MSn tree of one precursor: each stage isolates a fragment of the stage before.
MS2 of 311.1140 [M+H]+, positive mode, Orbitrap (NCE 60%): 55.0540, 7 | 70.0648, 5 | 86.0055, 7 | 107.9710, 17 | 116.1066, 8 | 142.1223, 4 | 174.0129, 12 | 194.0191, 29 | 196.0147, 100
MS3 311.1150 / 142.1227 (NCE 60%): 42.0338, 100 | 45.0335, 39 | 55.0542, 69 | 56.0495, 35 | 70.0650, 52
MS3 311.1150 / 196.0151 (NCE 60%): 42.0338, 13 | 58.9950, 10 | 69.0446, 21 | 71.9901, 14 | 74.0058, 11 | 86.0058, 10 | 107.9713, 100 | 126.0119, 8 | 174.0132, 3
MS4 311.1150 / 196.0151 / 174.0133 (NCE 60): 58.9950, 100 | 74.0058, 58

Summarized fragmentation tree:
C11H18F3N4OS+, minus C3H2F3N3S gives C8H16NO+
C11H18F3N4OS+, minus C6H13NO gives C5H5F3N3S+
Question: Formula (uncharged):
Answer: C11H17F3N4OS
Question: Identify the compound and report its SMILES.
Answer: CC1(C)CN(CCNc2nc(C(F)(F)F)ns2)CCO1
